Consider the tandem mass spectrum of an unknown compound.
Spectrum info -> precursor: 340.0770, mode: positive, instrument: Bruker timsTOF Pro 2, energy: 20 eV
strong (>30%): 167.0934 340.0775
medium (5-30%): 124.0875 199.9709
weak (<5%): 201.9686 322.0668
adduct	[M+H]+
formula	C13H18BrN5O
smiles	CCn1cc(Br)cc1C(=O)NCC(C)c1nncn1C
